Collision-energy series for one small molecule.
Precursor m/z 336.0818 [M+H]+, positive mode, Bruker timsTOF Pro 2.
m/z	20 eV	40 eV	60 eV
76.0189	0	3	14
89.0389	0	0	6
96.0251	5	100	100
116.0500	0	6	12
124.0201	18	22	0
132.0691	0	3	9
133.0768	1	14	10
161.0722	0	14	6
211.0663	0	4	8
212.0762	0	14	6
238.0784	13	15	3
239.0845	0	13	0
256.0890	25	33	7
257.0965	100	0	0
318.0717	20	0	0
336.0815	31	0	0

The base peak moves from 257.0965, C14H12FN3O+, at the lowest energy to 96.0251, C5H3FN+, at the highest.
fragments	318.0717 C15H13FN3O2S+; 257.0965 C14H12FN3O+; 256.0890 C14H11FN3O+; 238.0784 C14H9FN3+; 124.0201 C6H3FNO+; 116.0500 C8H6N+; 96.0251 C5H3FN+
formula	C15H14FN3O3S
smiles	CS(=O)(=O)N1CCc2c(NC(=O)c3ccc(F)cn3)cccc21
name	5-fluoro-N-(1-methanesulfonyl-2,3-dihydro-1H-indol-4-yl)pyridine-2-carboxamide
